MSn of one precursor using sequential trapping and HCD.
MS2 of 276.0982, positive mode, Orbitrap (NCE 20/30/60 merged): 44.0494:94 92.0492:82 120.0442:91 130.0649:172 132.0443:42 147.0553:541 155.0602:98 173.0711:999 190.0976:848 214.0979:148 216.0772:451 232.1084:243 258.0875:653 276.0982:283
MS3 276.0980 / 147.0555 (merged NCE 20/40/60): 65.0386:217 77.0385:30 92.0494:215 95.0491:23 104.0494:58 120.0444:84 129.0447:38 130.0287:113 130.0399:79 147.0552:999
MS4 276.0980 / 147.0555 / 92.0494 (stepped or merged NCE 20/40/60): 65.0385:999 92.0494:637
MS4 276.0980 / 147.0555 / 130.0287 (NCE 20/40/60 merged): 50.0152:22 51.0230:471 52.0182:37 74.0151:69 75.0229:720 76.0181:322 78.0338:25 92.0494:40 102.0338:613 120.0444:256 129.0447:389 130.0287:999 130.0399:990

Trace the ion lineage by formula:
C13H14N3O4+, minus C5H7NO3 gives C8H7N2O+, minus C2HNO gives C6H6N+
C13H14N3O4+, minus C5H7NO3 gives C8H7N2O+, minus H3N gives C8H4NO+
1. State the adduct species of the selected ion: [M+H]+
2. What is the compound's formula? C13H13N3O4
3. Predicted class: Organoheterocyclic compounds > Diazanaphthalenes > Benzodiazines
4. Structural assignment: CC(NC(=O)CC(=O)O)c1nc(=O)c2ccccc2[nH]1
